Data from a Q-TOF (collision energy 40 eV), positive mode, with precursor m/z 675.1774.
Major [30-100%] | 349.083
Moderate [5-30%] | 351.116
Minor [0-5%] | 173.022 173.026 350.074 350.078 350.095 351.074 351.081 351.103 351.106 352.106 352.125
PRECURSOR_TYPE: [2M+Na]+. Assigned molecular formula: C14H18N2O5S. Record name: methyl 4-[(3-carbamoylpiperidin-1-yl)sulfonyl]benzoate. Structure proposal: COC(=O)c1ccc(S(=O)(=O)N2CCCC(C(N)=O)C2)cc1.
